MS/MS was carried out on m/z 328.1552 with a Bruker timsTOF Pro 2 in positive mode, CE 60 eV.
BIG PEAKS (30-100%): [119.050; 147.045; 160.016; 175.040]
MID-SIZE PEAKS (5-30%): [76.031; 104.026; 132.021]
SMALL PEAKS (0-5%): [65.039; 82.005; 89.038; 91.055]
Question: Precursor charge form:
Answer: [M+H]+
Question: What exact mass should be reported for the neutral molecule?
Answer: 327.1471
Question: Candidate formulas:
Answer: C19H21NO4 (+2.6 ppm), C11H26ClN5O2S (-5.0 ppm), C14H27F2NOS2 (-7.0 ppm), C19H22ClN3 (-7.0 ppm); 39 CHNOPSFCl formulas within 10 ppm
Question: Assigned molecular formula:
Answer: C19H21NO4
Question: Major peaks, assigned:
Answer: 175.040 C10H7O3+; 147.045 C9H7O2+; 132.021 C8H4O2+; 119.050 C8H7O+; 104.026 C7H4O+
Question: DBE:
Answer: 10
Question: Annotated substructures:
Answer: amide; methoxy; benzene ring; pyrrolidine; furan
Question: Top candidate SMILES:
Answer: COc1ccc2occ(C(=O)N3CC4CC5CC4C3C5OC)c2c1
